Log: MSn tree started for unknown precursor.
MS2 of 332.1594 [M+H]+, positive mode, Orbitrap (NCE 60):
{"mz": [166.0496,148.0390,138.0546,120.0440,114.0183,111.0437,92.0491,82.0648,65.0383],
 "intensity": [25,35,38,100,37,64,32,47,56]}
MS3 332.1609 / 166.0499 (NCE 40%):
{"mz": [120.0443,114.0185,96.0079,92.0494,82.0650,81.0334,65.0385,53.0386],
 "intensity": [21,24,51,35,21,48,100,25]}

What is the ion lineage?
C17H22N3O4+, minus C9H14N2O gives C8H8NO3+
Formula	C17H21N3O4
Smiles	CC(C)Oc1cc(CNC(=O)c2ncoc2C2CCCO2)ccn1
Name	5-(oxolan-2-yl)-N-{[2-(propan-2-yloxy)pyridin-4-yl]methyl}-1,3-oxazole-4-carboxamide
